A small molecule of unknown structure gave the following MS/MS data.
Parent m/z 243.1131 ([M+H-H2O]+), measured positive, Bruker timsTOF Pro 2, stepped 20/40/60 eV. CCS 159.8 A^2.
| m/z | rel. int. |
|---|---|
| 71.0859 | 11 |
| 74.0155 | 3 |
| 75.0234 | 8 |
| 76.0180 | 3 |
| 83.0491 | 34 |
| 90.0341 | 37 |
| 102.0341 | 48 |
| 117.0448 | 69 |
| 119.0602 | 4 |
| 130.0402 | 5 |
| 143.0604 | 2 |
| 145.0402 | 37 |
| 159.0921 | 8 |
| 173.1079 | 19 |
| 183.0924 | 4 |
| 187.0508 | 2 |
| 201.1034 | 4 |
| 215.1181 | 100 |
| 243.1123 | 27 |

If [M+H-H2O]+ is correct, the neutral compound is 243.1131 + 17.0033 = 260.1164 Da.
Exam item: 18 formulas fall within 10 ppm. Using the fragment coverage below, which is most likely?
C14H16N2O3 +1.1 ppm, 99%
C8H17N6O2P +5.1 ppm, 89%
C7H13FN8O2 +7.1 ppm, 98%
Record: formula C14H16N2O3; mass accuracy +1.1 ppm; RDBE 8; chosen by fragment support.
Subformula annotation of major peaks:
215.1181 C13H15N2O+, loss of carbon monoxide (CO)
173.1079 C11H13N2+, loss of C3H2O2
145.0402 C8H5N2O+, loss of C6H10O
117.0448 C7H5N2+, loss of C7H10O2
102.0341 C7H4N+, loss of C7H11NO2
90.0341 C6H4N+, loss of C8H11NO2
83.0491 C5H7O+, loss of C9H8N2O
Rough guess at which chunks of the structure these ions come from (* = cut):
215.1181 *CC(C)(C)CC(=O)Nc1cccc(C#N)c1
145.0402 *C(=O)Nc1cccc(C#N)c1
117.0448 *Nc1cccc(C#N)c1
102.0341 *c1cccc(C#N)c1
Pretty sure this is 4-[(3-cyanophenyl)carbamoyl]-3,3-dimethylbutanoic acid, C14H16N2O3, SMILES CC(C)(CC(=O)O)CC(=O)Nc1cccc(C#N)c1.
